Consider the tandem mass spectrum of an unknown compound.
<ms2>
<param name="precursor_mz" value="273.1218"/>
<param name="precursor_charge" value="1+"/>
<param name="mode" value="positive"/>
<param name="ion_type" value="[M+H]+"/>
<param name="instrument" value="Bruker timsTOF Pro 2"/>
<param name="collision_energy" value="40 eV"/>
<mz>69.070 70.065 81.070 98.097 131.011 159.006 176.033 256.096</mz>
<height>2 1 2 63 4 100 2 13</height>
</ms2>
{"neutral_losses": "H3N (ammonia) to 256.096", "formula": "C13H15F3N2O", "smiles": "CC1CCNCC1NC(=O)c1c(F)cc(F)cc1F"}
